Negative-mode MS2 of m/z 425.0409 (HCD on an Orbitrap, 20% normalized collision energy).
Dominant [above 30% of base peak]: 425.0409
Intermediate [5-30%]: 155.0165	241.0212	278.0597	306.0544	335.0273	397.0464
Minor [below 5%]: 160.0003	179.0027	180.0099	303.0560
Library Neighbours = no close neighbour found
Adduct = [M-H]-
Neutral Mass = 426.0490
Formula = C16H18N4O4S3
Precursor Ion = C16H17N4O4S3-
Smiles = n1nc(NC(=O)C2CCC(=O)N2S(=O)(=O)c2ccc(C)cc2)sc1SCC
Name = N-[5-(ETHYLSULFANYL)-1,3,4-THIADIAZOL-2-YL]-1-(4-METHYLBENZENESULFONYL)-5-OXOPYRROLIDINE-2-CARBOXAMIDE
